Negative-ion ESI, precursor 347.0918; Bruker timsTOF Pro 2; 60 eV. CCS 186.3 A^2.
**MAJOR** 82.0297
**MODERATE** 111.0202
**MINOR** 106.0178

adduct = [M-H]-
neutral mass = 348.0989
formula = C16H17ClN4O3
precursor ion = C16H16ClN4O3-
smiles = O=C(Cn1ccc(=O)[nH]c1=O)NC1CCN(c2cccc(Cl)c2)C1
